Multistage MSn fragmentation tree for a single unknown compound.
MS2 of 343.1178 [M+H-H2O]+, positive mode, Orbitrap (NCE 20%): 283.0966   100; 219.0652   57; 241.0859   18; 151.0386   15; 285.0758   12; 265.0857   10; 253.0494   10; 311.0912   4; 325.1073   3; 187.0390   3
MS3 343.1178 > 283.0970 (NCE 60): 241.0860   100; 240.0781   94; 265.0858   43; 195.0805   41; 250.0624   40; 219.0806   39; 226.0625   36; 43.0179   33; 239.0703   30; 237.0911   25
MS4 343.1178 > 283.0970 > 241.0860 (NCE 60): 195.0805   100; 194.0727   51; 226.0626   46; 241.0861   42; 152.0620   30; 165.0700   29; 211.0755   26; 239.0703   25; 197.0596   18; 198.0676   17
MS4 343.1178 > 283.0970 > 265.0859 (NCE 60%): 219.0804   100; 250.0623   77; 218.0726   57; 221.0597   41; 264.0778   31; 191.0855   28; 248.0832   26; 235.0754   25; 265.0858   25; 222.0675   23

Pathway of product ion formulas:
C19H19O6+ -(C2H4O2)-> C17H15O4+ -(C2H2O)-> C15H13O3+
C19H19O6+ -(C2H4O2)-> C17H15O4+ -(H2O)-> C17H13O3+
Question: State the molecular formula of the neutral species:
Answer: C19H20O7
Question: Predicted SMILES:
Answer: COC(=O)C1C(CC(C)=O)C=CC(O)C12Oc1cc(C)cc(O)c1C2=O
